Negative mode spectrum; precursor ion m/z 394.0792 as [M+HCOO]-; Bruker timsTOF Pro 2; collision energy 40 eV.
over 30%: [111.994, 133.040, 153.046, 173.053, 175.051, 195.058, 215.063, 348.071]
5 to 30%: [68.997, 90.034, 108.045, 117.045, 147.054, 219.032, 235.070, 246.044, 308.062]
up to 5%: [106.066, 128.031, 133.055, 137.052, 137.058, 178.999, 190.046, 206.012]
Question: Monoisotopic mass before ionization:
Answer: 349.0805
Question: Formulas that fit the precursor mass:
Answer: C14H15ClF3N3O2 (+1.5 ppm), C9H15F4N5O3S (-6.2 ppm), C9H20FN3O6S2 (+9.3 ppm); 97 CHNOPSFCl formulas within 10 ppm
Question: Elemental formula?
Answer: C14H15ClF3N3O2
Question: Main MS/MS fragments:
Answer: 348.071 C14H14ClF3N3O2-, 195.058 C9H8FN2O2-, 173.053 C7H7F2N2O-, 133.040 C7H5N2O-, 117.045 C7H5N2-, 111.994 C5H3ClN-, 108.045 C6H6NO-, 90.034 C6H4N-
Question: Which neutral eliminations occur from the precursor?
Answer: CH2O2 (formic acid from the adduct) to 348.071
Question: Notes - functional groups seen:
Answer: amide, pyridine, piperidine, trifluoromethyl, aryl chloride
Question: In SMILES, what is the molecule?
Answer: CC(=O)NC1CCC(C(F)(F)F)N(C(=O)c2ccncc2Cl)C1
Question: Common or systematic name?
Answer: N-[1-(3-chloropyridine-4-carbonyl)-6-(trifluoromethyl)piperidin-3-yl]acetamide
